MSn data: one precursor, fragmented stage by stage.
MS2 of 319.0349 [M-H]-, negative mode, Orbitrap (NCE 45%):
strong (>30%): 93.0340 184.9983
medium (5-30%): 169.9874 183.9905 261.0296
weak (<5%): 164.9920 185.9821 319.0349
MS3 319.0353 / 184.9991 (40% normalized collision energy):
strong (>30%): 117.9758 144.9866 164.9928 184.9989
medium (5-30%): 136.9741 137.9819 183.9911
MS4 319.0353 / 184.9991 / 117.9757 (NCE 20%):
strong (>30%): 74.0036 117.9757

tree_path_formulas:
C15H9F2N2O2S-, minus C8H6O2 gives C7H3F2N2S-
Formula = C15H10F2N2O2S
Smiles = O=C(COc1ccccc1)Nc1nc2c(F)cc(F)cc2s1
